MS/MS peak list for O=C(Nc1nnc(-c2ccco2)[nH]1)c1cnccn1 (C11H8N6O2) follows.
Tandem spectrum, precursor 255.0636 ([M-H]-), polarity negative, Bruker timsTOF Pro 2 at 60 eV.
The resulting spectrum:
m/z 175.026 / 21 C7H3N4O2-; 147.031 / 100 C6H3N4O-; 146.022 / 21; 133.030 / 3; 133.015 / 4; 109.016 / 2 C3HN4O-; 105.035 / 6; 66.009 / 2 C2N3-
Ion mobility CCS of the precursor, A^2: 156.5
